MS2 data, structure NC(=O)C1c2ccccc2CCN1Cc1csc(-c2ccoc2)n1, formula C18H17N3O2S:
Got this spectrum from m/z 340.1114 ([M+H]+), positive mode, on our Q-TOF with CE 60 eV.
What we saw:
[70.996:522]
[94.030:446]
[109.011:73]
[130.066:101]
[132.082:43]
[136.023:29]
[164.017:1000]
CCS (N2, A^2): 177.4
